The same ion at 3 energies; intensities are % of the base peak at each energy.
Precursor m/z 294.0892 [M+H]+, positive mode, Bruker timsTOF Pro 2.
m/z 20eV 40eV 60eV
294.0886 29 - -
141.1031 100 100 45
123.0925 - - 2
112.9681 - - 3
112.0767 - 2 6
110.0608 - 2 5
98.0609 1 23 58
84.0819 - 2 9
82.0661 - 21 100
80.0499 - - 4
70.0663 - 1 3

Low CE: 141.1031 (C7H13N2O+) most intense. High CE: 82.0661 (C5H8N+) most intense.
FRAGMENTS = 141.1031 C7H13N2O+; 98.0609 C5H8NO+; 82.0661 C5H8N+
FORMULA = C11H14F3N3OS
SMILES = CNC(=O)C1CCN(Cc2ncc(C(F)(F)F)s2)C1
